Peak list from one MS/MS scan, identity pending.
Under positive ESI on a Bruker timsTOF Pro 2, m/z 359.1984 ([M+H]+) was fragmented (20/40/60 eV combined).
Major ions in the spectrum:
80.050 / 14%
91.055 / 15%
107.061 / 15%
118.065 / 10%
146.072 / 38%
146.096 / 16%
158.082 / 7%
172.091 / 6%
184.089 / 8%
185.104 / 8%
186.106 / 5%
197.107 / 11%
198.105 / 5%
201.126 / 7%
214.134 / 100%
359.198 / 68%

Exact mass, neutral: 358.1906. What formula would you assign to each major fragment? 214.134 C13H16N3+, 146.072 C8H8N3+, 107.061 C6H7N2+. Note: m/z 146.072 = C8H8N3+. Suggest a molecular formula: C21H22N6. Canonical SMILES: c1(-n2ncnc2CNc2cnn(-c3ccccc3C)c2CC)ccccc1.
